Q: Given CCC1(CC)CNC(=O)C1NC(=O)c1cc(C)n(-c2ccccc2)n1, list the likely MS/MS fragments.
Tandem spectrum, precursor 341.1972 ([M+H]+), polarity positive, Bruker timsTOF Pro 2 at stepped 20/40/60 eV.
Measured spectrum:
strong (>30%): 185.0719 [C11H9N2O+] 140.1075 [C8H14NO+] 341.1976 [C19H25N4O2+]
medium (5-30%): 142.0534 [C9H6N2+] 323.1870 [C19H23N4O+] 184.0873 [C11H10N3+] 97.1018 [C7H13+] 116.0499 130.0660
weak (<5%): 89.0397 156.0681 [C10H8N2+] 103.0550 155.0614 [C10H7N2+]
CCS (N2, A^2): 185.4
